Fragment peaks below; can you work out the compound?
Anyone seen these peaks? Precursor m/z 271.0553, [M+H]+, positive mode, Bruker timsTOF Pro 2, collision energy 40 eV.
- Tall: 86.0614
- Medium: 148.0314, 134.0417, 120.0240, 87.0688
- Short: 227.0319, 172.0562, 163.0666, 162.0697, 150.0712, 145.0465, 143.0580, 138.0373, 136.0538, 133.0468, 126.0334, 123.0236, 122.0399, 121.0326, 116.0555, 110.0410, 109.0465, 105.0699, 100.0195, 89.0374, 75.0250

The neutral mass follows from [M+H]+ as 271.0553 - 1.0073 = 270.0480 Da.
We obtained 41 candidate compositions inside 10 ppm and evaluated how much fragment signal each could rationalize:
C11H11FN2O3S +2.2 ppm, 98%
C7H10F3N4O2P -4.9 ppm, 91%
C6H12ClFN6OS +5.3 ppm, 95%
Fragment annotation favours C11H11FN2O3S, with a +2.2 ppm error and RDBE of 7.
Interpretation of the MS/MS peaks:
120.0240 C7H3FN+, loss of C4H9NO3S
87.0688 C4H9NO+, loss of C7H3FNO2S
86.0614 C4H8NO+, loss of C7H4FNO2S
Our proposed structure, N#Cc1c(F)cccc1S(=O)(=O)N1CCOCC1, matches the formula C11H11FN2O3S.
